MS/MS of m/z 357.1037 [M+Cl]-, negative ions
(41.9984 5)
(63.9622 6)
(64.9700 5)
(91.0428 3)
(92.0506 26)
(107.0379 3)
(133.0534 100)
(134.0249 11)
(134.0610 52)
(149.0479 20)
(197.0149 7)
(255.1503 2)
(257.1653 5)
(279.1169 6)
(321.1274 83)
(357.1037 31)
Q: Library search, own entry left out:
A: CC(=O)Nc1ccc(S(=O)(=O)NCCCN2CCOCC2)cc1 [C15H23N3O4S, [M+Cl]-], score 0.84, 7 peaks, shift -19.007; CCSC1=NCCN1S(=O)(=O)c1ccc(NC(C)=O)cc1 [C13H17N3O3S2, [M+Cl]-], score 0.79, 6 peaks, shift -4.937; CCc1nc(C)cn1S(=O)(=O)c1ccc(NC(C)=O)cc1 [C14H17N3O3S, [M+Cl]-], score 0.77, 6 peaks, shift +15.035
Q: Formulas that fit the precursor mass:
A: C9H16F6N6 (+0.7 ppm), C13H20F2N2O5 (+0.8 ppm), C9H19FN8O2S (+2.3 ppm), C16H22N2O3S (-2.5 ppm); 23 CHNOPSFCl formulas within 5 ppm
Q: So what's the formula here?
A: C16H22N2O3S
Q: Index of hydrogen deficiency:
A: 7
Q: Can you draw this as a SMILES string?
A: CC(=O)Nc1ccc(S(=O)(=O)NCC2CC3CCC2C3)cc1
Q: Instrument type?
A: Orbitrap ID-X, MSn scans merged into one pseudo-MS2
Q: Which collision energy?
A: NCE 15/20/40/60 merged
